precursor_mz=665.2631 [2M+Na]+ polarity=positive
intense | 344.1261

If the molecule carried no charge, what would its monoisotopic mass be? 321.1365. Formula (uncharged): C20H19NO3. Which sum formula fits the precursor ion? C40H38N2NaO6+. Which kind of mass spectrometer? Bruker timsTOF Pro 2. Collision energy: 40 eV. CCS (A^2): 256.2.
